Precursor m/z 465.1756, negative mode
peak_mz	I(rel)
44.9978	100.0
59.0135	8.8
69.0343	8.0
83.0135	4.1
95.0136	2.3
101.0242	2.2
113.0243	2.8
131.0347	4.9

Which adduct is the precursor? [M+HCOO]-. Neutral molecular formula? C22H28O8. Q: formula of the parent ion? C23H29O10-. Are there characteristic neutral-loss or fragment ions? 59.0135 = acetate or sugar cross-ring ion. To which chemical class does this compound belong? Prenol lipids. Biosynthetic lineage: Terpenoids; Sesquiterpenoids; Germacrane sesquiterpenoids. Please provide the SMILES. C=C1C(=O)OC2C=C(C)C(OC(C)=O)CC=C(C)CC(OC(=O)C(=CCO)CO)C12. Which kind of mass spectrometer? Orbitrap ID-X. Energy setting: NCE 60%.
